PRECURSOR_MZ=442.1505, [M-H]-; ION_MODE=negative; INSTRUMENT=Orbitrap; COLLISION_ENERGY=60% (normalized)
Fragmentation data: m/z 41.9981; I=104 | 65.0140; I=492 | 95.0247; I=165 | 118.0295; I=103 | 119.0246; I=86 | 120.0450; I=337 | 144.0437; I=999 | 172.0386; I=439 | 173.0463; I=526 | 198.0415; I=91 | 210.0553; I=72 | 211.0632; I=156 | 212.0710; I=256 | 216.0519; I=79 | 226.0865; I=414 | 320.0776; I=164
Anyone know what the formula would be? C24H21N5O4
Structure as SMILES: COc1ccc(C(NC(=O)c2cnc(-c3cccnn3)[nH]c2=O)c2ccc(OC)cc2)cc1
